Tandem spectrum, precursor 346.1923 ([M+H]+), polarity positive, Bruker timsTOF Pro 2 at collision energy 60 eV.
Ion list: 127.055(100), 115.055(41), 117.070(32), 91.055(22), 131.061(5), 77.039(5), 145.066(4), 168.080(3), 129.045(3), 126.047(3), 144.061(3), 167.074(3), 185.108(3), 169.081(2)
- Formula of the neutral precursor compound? C22H23N3O
- SMILES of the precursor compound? N#Cc1ccccc1N1CCC(NC(=O)C2CC2c2ccccc2)CC1
